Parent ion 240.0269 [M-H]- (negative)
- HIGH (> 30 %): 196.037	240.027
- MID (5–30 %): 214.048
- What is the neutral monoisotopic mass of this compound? 241.0351
- Possible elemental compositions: C9H3N7O2 (-2.7 ppm), C11H6F3NO2 (-3.7 ppm), C6H9F2N3O3S (+3.8 ppm), C6H12NO7P (-4.0 ppm), C7H12ClNO6 (-4.7 ppm); 11 CHNOPSFCl formulas within 5 ppm
- Suggest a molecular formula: C11H6F3NO2
- Which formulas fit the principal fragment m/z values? 196.037 C10H5F3N-
- Inferred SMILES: O=C(O)c1cncc2c(C(F)(F)F)cccc12
- Instrument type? Orbitrap ID-X
- Energy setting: NCE 15
